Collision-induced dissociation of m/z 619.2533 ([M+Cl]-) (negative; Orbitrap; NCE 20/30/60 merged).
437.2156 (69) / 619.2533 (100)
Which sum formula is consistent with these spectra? C29H44O12. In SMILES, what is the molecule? CC1OC(OC2CC(O)C3(CO)C4C(O)CC5(C)C(C6=CC(=O)OC6)CCC5(O)C4CCC3(O)C2)C(O)C(O)C1O. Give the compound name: ouabain.
